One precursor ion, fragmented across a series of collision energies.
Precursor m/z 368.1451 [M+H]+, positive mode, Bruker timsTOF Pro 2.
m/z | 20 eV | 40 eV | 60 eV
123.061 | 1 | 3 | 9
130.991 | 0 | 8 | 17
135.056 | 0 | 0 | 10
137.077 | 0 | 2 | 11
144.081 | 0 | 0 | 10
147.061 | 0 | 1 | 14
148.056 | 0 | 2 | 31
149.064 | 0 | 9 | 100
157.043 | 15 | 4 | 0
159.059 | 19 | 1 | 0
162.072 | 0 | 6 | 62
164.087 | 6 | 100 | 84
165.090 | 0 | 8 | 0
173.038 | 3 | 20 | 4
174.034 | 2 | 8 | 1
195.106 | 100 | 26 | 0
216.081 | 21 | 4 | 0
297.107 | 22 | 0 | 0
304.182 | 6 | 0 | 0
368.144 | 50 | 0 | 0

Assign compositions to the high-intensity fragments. 173.038 C6H9N2O2S+, 164.087 C10H11FN+, 162.072 C10H9FN+, 157.043 C6H9N2OS+, 148.056 C9H7FN+, 147.061 C10H8F+, 137.077 C9H10F+, 130.991 C3H3N2O2S+
Candidate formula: C17H22FN3O3S
Output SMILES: C1CN(S(=O)(=O)c2cn(C(C)C)cn2)CC(c2ccc(F)c(C)c2)O1
